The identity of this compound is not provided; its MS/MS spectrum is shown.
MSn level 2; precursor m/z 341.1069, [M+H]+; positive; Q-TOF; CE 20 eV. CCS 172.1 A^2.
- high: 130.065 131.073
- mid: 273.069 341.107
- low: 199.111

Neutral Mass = 340.0994
Precursor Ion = C17H17N4O2S+
Formula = C17H16N4O2S
Rdbe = 12
Groups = aniline nitrogen, sulfonamide, benzene ring, pyridine, pyrazole
Smiles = O=S(=O)(c1cccnc1)N1CC(n2cccn2)Cc2ccccc21
Name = 3-(1H-pyrazol-1-yl)-1-(pyridine-3-sulfonyl)-1,2,3,4-tetrahydroquinoline
